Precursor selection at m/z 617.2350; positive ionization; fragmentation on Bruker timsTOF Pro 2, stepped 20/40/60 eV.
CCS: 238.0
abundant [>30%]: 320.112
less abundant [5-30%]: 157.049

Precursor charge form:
[2M+Na]+
Write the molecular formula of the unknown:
C15H15N5O2
Identify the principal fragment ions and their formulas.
320.112 C15H15N5NaO2+
